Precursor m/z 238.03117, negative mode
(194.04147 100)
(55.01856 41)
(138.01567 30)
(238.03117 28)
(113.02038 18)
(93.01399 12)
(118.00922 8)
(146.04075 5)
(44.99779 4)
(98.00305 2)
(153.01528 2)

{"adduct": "[M-H]-", "neutral_mass": "239.0394", "formula": "C11H7F2NO3", "fragments": "194.04147 C10H6F2NO-; 146.04075 C9H5FN-; 113.02038 C6H3F2-; 93.01399 C6H2F-; 44.99779 CHO2-", "neutral_losses": "CO2 (carbon dioxide) to 194.04147", "rdbe": "8", "name": "2-[2-(3,4-difluorophenyl)-1,3-oxazol-4-yl]acetic acid", "smiles": "O=C(O)Cc1coc(-c2ccc(F)c(F)c2)n1", "instrument": "Orbitrap ID-X", "collision_energy": "NCE 15/20/60 merged"}
